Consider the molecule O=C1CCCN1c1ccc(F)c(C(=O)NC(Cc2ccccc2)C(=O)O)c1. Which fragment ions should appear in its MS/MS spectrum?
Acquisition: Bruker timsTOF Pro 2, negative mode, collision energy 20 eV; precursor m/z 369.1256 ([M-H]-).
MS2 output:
|| Peak m/z || norm. int. (%) ||
|| 146.061 || 4 ||
|| 178.067 || 52 ||
|| 213.067 || 2 ||
|| 214.073 || 13 ||
|| 289.112 || 3 ||
|| 305.129 || 21 ||
|| 325.135 || 12 ||
|| 369.125 || 100 ||
Collision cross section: 260.6
